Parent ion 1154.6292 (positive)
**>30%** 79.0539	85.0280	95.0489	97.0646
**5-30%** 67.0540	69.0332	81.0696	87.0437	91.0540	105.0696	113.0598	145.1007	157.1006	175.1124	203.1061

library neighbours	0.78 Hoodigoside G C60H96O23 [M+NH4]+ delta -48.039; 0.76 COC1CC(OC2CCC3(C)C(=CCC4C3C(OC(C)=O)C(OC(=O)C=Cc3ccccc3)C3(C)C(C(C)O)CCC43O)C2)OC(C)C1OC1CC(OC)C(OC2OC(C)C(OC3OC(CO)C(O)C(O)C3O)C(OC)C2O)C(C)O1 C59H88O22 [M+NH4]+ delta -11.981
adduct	[M+NH4]+
formula	C55H92O24
class	Steroids and steroid derivatives / Steroidal glycosides
np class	Terpenoids; Steroids
smiles	COC1CC(OC2CCC3(C)C(=CCC4(O)C3C(O)C(O)C3(C)C(C(C)O)CCC43O)C2)OC(C)C1OC1CC(OC)C(OC2CC(OC)C(OC3OC(C)C(OC4OC(CO)C(O)C(O)C4O)C(OC)C3O)C(C)O2)C(C)O1
instrument	Orbitrap ID-X
collision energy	NCE 60
